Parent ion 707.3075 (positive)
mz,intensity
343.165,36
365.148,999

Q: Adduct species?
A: [2M+Na]+
Q: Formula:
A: C19H22N2O4
Q: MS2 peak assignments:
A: 365.148 C19H22N2NaO4+
Q: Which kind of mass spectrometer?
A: Bruker timsTOF Pro 2
Q: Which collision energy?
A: 20/40/60 eV combined
Q: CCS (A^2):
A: 258.0
